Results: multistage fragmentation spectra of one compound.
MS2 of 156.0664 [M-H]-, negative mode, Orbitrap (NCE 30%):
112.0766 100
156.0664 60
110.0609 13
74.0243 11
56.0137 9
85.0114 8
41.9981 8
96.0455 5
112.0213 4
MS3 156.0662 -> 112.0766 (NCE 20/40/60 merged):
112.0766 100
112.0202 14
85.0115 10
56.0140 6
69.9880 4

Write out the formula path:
C7H10NO3- -(CO2)-> C6H10NO-
Q: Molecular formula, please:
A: C7H11NO3
Q: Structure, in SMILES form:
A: CC1CC1C(=O)NCC(=O)O
